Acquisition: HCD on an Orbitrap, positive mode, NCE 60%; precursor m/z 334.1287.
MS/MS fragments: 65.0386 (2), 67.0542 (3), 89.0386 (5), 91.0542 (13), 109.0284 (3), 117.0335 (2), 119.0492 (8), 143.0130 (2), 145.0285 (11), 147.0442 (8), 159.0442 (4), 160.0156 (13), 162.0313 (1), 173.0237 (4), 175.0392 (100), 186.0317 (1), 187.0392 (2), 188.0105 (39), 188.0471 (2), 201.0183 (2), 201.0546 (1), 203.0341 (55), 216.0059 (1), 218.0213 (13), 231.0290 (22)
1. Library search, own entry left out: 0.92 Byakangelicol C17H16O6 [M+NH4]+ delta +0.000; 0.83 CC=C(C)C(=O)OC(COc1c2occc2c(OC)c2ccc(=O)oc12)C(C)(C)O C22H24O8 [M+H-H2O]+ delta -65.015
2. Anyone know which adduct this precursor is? [M+NH4]+
3. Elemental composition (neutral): C17H16O6
4. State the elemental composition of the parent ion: C17H20NO6+
5. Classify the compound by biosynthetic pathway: Shikimates and Phenylpropanoids / Coumarins
6. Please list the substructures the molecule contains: alcohol, methoxy, benzene ring, furan
7. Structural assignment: C=C(C)C(O)COc1c2ccoc2c(OC)c2oc(=O)ccc12
8. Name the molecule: Apaensin
9. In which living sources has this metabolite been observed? Angelica dahurica
